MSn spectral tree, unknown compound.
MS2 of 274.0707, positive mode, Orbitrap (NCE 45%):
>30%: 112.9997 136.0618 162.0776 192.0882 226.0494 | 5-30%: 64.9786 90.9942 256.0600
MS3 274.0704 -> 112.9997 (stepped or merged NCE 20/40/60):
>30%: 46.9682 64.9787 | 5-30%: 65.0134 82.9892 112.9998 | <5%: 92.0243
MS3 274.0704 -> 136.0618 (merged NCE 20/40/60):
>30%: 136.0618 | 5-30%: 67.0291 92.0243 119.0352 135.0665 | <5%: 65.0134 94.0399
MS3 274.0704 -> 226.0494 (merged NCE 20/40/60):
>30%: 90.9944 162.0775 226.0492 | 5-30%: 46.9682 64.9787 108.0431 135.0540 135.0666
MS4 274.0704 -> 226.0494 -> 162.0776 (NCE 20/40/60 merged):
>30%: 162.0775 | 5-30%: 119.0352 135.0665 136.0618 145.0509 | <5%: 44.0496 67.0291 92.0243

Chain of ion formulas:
C8H13N5O4P+ -(C7H7N5)-> CH6O4P+
C8H13N5O4P+ -(C3H7O4P)-> C5H6N5+
C8H13N5O4P+ -(CH4O2)-> C7H9N5O2P+ -(HO2P)-> C7H8N5+
1. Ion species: [M+H]+
2. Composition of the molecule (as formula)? C8H12N5O4P
3. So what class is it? Imidazopyrimidines / Purines and purine derivatives
4. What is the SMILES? Nc1ncnc2c1ncn2CCOCP(=O)(O)O
5. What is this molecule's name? Adefovir
